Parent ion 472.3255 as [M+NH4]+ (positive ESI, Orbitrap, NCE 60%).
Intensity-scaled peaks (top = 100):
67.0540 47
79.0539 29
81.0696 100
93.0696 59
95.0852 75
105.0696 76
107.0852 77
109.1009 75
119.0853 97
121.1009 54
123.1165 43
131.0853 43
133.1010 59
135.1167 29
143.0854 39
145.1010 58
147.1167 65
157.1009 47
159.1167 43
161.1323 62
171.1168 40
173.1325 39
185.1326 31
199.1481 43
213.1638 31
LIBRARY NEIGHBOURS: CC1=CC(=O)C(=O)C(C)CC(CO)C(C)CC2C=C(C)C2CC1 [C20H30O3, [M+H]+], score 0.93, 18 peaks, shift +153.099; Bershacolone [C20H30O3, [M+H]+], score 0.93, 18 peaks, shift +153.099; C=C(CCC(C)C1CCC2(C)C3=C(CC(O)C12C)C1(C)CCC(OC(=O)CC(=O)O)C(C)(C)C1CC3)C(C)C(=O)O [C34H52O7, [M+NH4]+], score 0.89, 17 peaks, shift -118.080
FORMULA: C25H42O7
GROUPS: alcohol; glycoside
SMILES: C=C1C(OC2OCC(O)C(O)C2O)CC2C(C)(C)C(O)CCC2(C)C1CCC(C)=CCO
